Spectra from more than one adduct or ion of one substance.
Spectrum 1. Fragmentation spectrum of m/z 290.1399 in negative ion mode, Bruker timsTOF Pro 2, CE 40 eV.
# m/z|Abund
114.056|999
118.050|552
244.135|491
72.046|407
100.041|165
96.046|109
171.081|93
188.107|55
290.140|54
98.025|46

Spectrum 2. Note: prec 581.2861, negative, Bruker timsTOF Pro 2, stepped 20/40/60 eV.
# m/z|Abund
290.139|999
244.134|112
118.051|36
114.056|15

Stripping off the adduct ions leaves 291.1472 from 290.1399 as [M-H]-, 291.1467 from 581.2861 as [2M-H]-.
Candidate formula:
C16H21NO4
Peak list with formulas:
from the [M-H]- precursor, 244.135 C15H18NO2-, 118.050 C4H8NO3-, 114.056 C5H8NO2-, 100.041 C4H6NO2-, 72.046 C3H6NO-
Structure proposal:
CC(O)(CNC(=O)CC1CCc2ccccc2C1)C(=O)O
